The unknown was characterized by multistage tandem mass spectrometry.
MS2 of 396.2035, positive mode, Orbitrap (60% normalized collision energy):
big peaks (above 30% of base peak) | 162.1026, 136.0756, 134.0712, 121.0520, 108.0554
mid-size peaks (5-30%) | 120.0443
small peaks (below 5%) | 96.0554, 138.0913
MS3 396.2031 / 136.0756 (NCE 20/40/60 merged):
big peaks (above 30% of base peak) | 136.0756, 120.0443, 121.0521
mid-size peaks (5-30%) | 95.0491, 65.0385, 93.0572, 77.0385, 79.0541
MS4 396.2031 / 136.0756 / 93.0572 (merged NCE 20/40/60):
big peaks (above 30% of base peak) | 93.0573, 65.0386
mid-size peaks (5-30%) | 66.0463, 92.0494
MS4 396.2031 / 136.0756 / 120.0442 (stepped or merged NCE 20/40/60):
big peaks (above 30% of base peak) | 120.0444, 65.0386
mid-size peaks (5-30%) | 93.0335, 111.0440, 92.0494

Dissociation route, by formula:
C21H26N5O3+, minus C13H16N4O2 gives C8H10NO+, minus C2H3O gives C6H7N+
C21H26N5O3+, minus C13H16N4O2 gives C8H10NO+, minus CH4 gives C7H6NO+
Which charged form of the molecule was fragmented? [M+H]+. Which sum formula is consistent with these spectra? C21H25N5O3. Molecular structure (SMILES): COc1ccccc1N1CC(C(=O)NC2CCCN(c3ncccn3)C2)CC1=O.
